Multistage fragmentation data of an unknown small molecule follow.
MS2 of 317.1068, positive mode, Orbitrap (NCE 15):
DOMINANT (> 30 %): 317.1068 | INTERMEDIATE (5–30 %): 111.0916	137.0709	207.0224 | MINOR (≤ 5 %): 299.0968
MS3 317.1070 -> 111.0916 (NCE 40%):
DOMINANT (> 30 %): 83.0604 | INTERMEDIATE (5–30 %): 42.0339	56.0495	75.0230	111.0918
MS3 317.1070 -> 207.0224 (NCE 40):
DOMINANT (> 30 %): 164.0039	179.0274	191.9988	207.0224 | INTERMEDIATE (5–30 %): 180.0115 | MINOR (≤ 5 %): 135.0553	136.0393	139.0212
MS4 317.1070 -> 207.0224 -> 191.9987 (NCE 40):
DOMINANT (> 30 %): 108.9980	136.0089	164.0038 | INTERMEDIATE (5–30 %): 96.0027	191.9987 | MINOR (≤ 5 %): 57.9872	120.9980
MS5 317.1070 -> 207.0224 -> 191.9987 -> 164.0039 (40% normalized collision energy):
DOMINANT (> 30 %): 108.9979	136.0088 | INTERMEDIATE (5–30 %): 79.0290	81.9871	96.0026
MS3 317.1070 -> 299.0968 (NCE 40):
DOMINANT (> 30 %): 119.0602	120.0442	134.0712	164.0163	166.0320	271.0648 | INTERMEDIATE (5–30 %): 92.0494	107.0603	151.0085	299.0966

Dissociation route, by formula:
C15H17N4O2S+ -(C9H6N2O2S)-> C6H11N2+
C15H17N4O2S+ -(C6H10N2)-> C9H7N2O2S+ -(CH3)-> C8H4N2O2S+ -(CO)-> C7H4N2OS+
C15H17N4O2S+ -(H2O)-> C15H15N4OS+
{"adduct": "[M+H]+", "formula": "C15H16N4O2S", "smiles": "O=C(Nc1nc2ccc(OC)cc2s1)c1cc(C)nn1CC", "name": "1-ethyl-N-(6-methoxy-1,3-benzothiazol-2-yl)-3-methyl-1H-pyrazole-5-carboxamide"}
